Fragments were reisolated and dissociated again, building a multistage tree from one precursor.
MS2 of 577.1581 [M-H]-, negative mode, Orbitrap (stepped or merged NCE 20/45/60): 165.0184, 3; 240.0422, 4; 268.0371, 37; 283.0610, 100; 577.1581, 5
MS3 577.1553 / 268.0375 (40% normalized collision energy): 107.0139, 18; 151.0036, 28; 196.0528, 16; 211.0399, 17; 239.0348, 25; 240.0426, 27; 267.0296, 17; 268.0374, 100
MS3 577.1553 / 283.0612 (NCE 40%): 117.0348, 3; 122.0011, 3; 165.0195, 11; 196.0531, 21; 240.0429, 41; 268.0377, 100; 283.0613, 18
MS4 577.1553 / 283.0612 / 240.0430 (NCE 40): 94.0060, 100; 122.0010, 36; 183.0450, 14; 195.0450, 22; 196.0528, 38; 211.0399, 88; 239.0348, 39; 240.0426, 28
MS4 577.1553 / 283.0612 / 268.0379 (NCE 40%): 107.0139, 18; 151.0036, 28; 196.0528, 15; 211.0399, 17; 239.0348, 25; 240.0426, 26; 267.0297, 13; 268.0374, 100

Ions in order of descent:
C27H29O14-, minus C12H21O9 gives C15H8O5-
C27H29O14-, minus C11H18O9 gives C16H11O5-, minus C2H3O gives C14H8O4-
C27H29O14-, minus C11H18O9 gives C16H11O5-, minus CH3 gives C15H8O5-
Proposed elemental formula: C27H30O14. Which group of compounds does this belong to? Phenylpropanoids and polyketides > Flavonoids. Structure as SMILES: COc1cc(OC2OC(COC3OCC(O)C(O)C3O)C(O)C(O)C2O)c2c(=O)cc(-c3ccc(O)cc3)oc2c1. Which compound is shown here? Yuankanin. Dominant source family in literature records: Thymelaeaceae.
